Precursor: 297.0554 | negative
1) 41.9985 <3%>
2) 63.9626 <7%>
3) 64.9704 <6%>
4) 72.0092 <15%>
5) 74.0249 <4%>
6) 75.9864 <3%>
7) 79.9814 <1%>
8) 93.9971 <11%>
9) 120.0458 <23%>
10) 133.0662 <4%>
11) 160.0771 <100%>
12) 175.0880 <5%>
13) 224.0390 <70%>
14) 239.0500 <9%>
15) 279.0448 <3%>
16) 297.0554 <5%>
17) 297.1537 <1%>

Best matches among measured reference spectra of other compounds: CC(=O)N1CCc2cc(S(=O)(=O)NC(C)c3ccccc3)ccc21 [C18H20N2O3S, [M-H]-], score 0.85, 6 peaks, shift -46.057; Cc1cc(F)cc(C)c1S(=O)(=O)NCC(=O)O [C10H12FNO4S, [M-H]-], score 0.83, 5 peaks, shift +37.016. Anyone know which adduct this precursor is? [M-H]-. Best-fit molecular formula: C12H14N2O5S. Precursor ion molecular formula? C12H13N2O5S-. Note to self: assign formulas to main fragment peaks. 224.0390 C10H10NO3S-; 160.0771 C10H10NO-; 120.0458 C7H6NO-. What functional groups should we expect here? carboxylic acid; amide; sulfonamide; benzene ring. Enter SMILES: O=C(O)CNS(=O)(=O)C1CN(C(=O)c2ccccc2)C1. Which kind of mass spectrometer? Orbitrap ID-X. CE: NCE 30.
